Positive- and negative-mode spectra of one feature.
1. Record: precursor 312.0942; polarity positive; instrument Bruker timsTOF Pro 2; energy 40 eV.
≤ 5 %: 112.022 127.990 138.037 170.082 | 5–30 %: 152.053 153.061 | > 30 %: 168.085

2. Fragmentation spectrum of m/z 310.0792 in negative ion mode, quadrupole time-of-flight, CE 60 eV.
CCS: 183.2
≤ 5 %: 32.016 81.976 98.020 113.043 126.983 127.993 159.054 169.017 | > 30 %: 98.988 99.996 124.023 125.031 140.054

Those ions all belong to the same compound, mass 311.0869 from 312.0942 as [M+H]+; 311.0865 from 310.0792 as [M-H]-.
Q: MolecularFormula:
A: C14H18ClN3OS
Q: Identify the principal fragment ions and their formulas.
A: from the [M+H]+ precursor, 168.085 C9H14NS+; 153.061 C8H11NS+; 152.053 C8H10NS+
Q: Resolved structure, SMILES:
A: CC(NC(=O)c1cc(Cl)c[nH]1)c1nc(C(C)(C)C)cs1
